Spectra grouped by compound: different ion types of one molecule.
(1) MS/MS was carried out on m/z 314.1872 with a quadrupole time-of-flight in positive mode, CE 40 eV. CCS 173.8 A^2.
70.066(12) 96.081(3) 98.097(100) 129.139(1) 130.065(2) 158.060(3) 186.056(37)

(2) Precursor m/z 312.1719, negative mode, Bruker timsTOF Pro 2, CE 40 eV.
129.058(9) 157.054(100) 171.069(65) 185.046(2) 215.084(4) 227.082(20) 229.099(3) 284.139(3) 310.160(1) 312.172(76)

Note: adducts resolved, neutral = 313.1799 from 314.1872 as [M+H]+; 313.1792 from 312.1719 as [M-H]-.
Formula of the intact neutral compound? C18H23N3O2. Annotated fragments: from the [M-H]- precursor, 227.082 C13H11N2O2-, 215.084 C12H11N2O2-, 171.069 C11H9NO-, 157.054 C10H7NO-, 129.058 C9H7N-. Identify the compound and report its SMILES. Cc1cccc2c(O)c(C(=O)N(C)CC3CCCN3C)cnc12. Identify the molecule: 4-hydroxy-N,8-dimethyl-N-[(1-methylpyrrolidin-2-yl)methyl]quinoline-3-carboxamide.
